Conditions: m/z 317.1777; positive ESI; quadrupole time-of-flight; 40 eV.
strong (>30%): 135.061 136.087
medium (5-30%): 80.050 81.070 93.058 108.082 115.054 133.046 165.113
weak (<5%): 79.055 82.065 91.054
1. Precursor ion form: [M+H]+
2. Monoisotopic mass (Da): 316.1699
3. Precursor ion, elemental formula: C17H22FN4O+
4. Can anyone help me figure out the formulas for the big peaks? 165.113 C8H13N4+, 136.087 C7H10N3+, 135.061 C9H8F+, 133.046 C9H6F+, 115.054 C9H7+, 91.054 C7H7+, 81.070 C6H9+, 80.050 C5H6N+
5. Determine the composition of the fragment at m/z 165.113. C8H13N4+
6. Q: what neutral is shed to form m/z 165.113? C9H9FO
7. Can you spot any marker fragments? 91.054 = benzyl/tropylium
8. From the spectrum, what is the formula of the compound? C17H21FN4O
9. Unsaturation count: 9
10. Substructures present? alcohol; secondary amine; benzene ring; piperidine; aryl fluoride
11. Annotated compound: 4-({1-[(1S)-4-fluoro-2,3-dihydro-1H-inden-1-yl]-1H-1,2,3-triazol-4-yl}methyl)piperidin-4-ol
12. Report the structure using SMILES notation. OC1(Cc2cn(C3CCc4c(F)cccc43)nn2)CCNCC1
